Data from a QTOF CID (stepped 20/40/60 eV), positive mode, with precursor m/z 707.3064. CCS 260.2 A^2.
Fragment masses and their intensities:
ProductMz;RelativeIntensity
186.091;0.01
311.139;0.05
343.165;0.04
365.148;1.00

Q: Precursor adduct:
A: [2M+Na]+
Q: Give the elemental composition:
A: C19H22N2O4
Q: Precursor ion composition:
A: C38H44N4NaO8+
Q: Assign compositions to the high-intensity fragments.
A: 365.148 C19H22N2NaO4+; 311.139 C18H19N2O3+
Q: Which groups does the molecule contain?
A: amide; lactam; methoxy; benzene ring; furan
Q: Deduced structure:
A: COCc1ccc(C(=O)NCc2cccc(CN3CCCC3=O)c2)o1
